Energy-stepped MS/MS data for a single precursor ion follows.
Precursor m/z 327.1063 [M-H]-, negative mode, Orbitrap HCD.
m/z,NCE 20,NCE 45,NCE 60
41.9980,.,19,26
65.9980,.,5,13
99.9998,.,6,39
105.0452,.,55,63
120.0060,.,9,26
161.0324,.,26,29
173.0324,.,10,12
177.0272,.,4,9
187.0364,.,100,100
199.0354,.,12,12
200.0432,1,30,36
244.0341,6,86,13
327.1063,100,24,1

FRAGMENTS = 173.0324 C7H4F3N2-, 161.0324 C6H4F3N2-, 105.0452 C6H5N2-, 65.9980 C3NO-, 41.9980 CNO-
FORMULA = C14H15F3N4O2
SMILES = Cc1nc(C(=O)Nc2cc(C(C)(C)C)no2)cc(C(F)(F)F)n1
NAME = N-(3-Tert-butyl-1,2-oxazol-5-yl)-2-methyl-6-(trifluoromethyl)pyrimidine-4-carboxamide
